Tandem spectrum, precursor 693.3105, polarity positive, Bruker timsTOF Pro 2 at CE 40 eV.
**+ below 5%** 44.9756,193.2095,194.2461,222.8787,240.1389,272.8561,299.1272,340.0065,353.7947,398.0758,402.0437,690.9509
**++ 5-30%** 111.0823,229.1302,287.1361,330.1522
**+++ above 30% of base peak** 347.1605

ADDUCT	[2M+H]+
NEUTRAL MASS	346.1529
FORMULA	C18H22N2O5
SMILES	CC(Oc1ccccc1C#N)C(=O)N(CCC(=O)O)CC1CCCO1
